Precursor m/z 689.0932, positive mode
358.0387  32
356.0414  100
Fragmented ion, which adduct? [2M+Na]+
MolecularFormula: C15H12ClN3O4
MS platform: Bruker timsTOF Pro 2
Which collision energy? 20 eV
CCS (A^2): 241.9
